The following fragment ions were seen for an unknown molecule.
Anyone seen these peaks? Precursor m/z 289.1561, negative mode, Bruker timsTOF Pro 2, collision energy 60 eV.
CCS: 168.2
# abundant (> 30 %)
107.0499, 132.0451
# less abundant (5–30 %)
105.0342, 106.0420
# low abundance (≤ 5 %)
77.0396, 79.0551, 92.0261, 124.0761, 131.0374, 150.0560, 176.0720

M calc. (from [M-H]-): 289.1561 + 1.0073 = 290.1634 Da
The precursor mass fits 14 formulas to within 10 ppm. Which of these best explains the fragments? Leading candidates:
C16H22N2O3 +1.2 ppm, 100%
C9H22N8OS -1.2 ppm, 80%
C11H23ClN6O +4.1 ppm, 76%
C10H23N6O2P +4.7 ppm, 80%
C9H19FN8O2 +6.5 ppm, 80%
Selected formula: C16H22N2O3 (error +1.2 ppm, RDBE 7).
Candidate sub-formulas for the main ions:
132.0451 C8H6NO-, loss of C8H15NO2
124.0761 C7H10NO-, loss of C9H11NO2
107.0499 C7H7O-, loss of C9H14N2O2
106.0420 C7H6O-, loss of C9H15N2O2
105.0342 C7H5O-, loss of C9H16N2O2
Observed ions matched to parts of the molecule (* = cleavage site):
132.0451 *NC(=O)c1cccc(C)c1*
107.0499 *c1cccc(C)c1O
106.0420 *c1cccc(C)c1O
105.0342 *c1cccc(C)c1O
Everything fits CNC(=O)C1CCC(NC(=O)c2cccc(C)c2O)CC1, a C16H22N2O3 molecule.
